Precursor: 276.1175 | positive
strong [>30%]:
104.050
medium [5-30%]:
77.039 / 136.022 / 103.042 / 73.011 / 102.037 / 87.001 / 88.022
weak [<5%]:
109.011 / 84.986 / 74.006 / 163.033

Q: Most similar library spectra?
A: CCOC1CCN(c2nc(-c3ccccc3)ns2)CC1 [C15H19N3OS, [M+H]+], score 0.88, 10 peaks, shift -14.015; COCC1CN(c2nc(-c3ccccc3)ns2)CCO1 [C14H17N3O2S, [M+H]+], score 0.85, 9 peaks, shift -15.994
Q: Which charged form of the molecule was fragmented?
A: [M+H]+
Q: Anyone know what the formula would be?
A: C14H17N3OS
Q: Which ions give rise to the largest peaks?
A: 87.001 C2H3N2S+; 77.039 C6H5+
Q: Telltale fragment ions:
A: 77.039 = phenyl
Q: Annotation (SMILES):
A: CC1CN(c2nc(-c3ccccc3)ns2)CCCO1
Q: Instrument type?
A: Bruker timsTOF Pro 2
Q: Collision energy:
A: 60 eV
Q: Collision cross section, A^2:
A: 162.4
